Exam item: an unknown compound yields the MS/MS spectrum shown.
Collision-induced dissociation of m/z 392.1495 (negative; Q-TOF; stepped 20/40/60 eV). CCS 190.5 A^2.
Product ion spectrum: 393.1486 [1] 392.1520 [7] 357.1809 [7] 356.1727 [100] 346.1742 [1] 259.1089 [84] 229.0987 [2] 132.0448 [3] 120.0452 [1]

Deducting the [M+Cl]- adduct from the precursor gives 392.1495 - 34.9694 = 357.1801 Da.
Mass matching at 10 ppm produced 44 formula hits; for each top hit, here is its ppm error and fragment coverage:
C18H23N5O3 0.0 ppm, 99%
C16H25F2N5S +0.6 ppm, 99%
C16H20FN9 -6.9 ppm, 99%
C18H23F4N3 -7.6 ppm, 99%
Tie-break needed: C18H23N5O3 = C16H20FN9 on fragment coverage. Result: C18H23N5O3 (0.0 ppm, RDBE 10).
Identify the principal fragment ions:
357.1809 C18H23N5O3-, loss of a chlorine radical (Cl)
356.1727 C18H22N5O3-, loss of hydrogen chloride (ClH)
259.1089 C14H15N2O3-, loss of C4H8ClN3
Confirmed: c1cc2c(cc1CN1CCCC(O)(Cc3nncn3C)C1)NC(=O)CO2 (C18H23N5O3).
